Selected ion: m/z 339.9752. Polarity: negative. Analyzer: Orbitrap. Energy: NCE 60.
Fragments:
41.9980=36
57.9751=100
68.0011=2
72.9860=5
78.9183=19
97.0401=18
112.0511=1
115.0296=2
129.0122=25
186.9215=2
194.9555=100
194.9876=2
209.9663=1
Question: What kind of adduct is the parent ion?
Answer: [M-H]-
Question: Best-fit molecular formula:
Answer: C12H12BrN3O2S
Question: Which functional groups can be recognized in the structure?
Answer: amide, thioether, benzene ring, aryl bromide
Question: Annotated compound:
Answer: N-(3-bromophenyl)-2-[(5-ethyl-1,3,4-oxadiazol-2-yl)sulfanyl]acetamide
Question: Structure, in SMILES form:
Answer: CCc1nnc(SCC(=O)Nc2cccc(Br)c2)o1
